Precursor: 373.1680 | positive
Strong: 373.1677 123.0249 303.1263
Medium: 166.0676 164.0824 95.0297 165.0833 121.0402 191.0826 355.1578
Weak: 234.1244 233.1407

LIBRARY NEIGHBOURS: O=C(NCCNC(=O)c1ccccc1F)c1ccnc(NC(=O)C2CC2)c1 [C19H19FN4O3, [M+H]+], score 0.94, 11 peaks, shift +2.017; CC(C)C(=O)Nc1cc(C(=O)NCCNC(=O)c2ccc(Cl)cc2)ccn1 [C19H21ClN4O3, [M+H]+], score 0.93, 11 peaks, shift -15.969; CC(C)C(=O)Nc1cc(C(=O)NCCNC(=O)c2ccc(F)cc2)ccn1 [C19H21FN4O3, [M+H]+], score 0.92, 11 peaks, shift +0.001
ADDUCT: [M+H]+
CANDIDATE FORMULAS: C19H21FN4O3 (+2.6 ppm), C19H30ClO3P (-3.7 ppm), C16H31ClFO4P (-6.8 ppm), C13H26F2N4O4S (-9.6 ppm); 81 CHNOPSFCl formulas within 10 ppm
FORMULA: C19H21FN4O3
PRECURSOR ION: C19H22FN4O3+
SMILES: CC(C)C(=O)Nc1cc(C(=O)NCCNC(=O)c2ccccc2F)ccn1
INSTRUMENT: Bruker timsTOF Pro 2
COLLISION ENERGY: 20/40/60 eV combined
CCS: 194.5
